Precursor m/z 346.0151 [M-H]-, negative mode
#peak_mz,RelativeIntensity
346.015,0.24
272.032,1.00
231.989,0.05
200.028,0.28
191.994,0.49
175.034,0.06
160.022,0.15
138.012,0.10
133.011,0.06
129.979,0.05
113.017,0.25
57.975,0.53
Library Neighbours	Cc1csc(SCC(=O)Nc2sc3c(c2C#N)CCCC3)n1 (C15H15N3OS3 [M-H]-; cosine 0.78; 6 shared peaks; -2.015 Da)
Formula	C15H13N3OS3
Name	N-(4-methyl-1,3-thiazol-2-yl)-2-[(4-phenyl-1,3-thiazol-2-yl)sulfanyl]acetamide
Smiles	O=C(CSc1nc(-c2ccccc2)cs1)Nc1nc(C)cs1
Instrument	Orbitrap ID-X
Collision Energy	NCE 20/30/60 merged
